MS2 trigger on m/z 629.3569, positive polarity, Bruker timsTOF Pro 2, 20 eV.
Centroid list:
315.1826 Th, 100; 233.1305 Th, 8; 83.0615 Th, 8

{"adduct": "[2M+H]+", "formula": "C17H22N4O2", "precursor_ion": "C34H45N8O4+", "fragments": "315.1826 C17H23N4O2+, 83.0615 C4H7N2+", "smiles": "Cc1n[nH]cc1CNC(=O)N1CCC(c2ccc(O)cc2)CC1"}
